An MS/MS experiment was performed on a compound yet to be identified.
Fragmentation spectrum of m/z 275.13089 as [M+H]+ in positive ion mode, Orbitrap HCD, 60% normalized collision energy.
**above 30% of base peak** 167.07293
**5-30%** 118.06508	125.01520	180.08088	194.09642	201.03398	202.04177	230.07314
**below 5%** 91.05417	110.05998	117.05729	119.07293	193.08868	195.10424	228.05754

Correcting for [M+H]+, the parent compound comes out at 275.13089 - 1.0073 = 274.1236 Da.
9 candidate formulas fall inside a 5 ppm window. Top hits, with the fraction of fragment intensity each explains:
C16H19ClN2 -0.2 ppm, 90%
C6H17ClF2N8 +1.2 ppm, 88%
C11H16F2N4O2 -1.9 ppm, 93%
C14H15FN4O +2.3 ppm, 68%
C12H20FN2O2P -3.8 ppm, 27%
Result: C16H19ClN2 (-0.2 ppm, RDBE 8). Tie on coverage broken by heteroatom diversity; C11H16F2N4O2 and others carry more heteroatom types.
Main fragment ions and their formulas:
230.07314 C14H13ClN+, loss of dimethylamine or ethylamine (C2H7N)
201.03398 C12H8ClN+, loss of C4H12N
167.07293 C12H9N+, loss of C4H11ClN
125.01520 C7H6Cl+, loss of C9H14N2; chlorobenzyl
118.06508 C8H8N+, loss of C8H12ClN
Substructure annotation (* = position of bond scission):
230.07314 *CCC(c1ccc(Cl)cc1)c1ccccn1
201.03398 *C(c1ccc(Cl)cc1)c1ccccn1
167.07293 *c1ccc(C(*)c2ccccn2)cc1
125.01520 *C(*)c1ccc(Cl)cc1
Conclusion: Dexchlorpheniramine, C16H19ClN2, CN(C)CCC(c1ccc(Cl)cc1)c1ccccn1.
Is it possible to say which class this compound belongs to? Pyridines and derivatives / Pheniramines
